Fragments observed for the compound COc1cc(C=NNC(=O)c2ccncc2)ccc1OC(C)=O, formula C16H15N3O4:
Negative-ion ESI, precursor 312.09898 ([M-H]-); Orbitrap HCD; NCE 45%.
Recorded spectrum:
#mz, Abund, assignment
226.05135, 100, 
148.04053, 91, C8H6NO2-
134.02483, 89, 
133.01703, 60, 
41.99827, 59, CNO-
103.03014, 56, C6H3N2-
227.05928, 23, 
241.07500, 21, 
